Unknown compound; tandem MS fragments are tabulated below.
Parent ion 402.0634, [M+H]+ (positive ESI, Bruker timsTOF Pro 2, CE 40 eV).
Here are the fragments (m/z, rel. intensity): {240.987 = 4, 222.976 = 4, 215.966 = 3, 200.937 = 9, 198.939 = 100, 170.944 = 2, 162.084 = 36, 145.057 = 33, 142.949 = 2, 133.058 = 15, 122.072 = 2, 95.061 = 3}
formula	C16H18BrF2N3O2
groups	amide, benzene ring, imidazole, aryl bromide
smiles	CC(C)Oc1cc(Br)ccc1C(=O)NCCc1nccn1C(F)F
